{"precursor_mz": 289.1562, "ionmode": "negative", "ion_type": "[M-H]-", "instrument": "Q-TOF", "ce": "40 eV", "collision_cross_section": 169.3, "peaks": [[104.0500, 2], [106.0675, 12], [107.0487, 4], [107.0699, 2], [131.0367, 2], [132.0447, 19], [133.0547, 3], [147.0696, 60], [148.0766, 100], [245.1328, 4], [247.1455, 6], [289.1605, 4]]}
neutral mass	290.1630
precursor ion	C16H21N2O3-
fragments	247.1455 C14H19N2O2-, 245.1328 C14H17N2O2-, 148.0766 C9H10NO-, 147.0696 C9H9NO-, 106.0675 C7H8N-
neutral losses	C2H2O (ketene) to 247.1455
formula	C16H22N2O3
rdbe	7
groups	amide, alcohol, benzene ring
smiles	C1(O)CCC(NC(=O)Cc2ccc(NC(C)=O)cc2)CC1
